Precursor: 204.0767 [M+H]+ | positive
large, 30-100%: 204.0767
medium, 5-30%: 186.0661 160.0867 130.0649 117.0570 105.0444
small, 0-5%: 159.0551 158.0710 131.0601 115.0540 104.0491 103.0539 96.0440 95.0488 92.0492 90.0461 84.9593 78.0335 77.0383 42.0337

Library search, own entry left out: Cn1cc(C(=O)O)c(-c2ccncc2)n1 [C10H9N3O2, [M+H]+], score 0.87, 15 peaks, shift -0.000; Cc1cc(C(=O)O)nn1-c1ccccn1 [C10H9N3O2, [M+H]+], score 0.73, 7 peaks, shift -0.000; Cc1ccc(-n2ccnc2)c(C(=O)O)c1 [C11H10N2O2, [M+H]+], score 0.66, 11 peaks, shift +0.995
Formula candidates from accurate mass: C10H9N3O2 (-0.3 ppm), C7H13ClF3N (+2.8 ppm), C5H10ClN7 (+4.0 ppm), C5H12F3N3S (-4.8 ppm)
Molecular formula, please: C10H9N3O2
Key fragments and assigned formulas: 186.0661 C10H8N3O+; 160.0867 C9H10N3+
Can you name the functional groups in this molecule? carboxylic acid, pyridine, pyrazole
SMILES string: Cn1cc(C(=O)O)c(-c2cccnc2)n1
MS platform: Orbitrap ID-X
Which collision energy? merged NCE 20/45/60
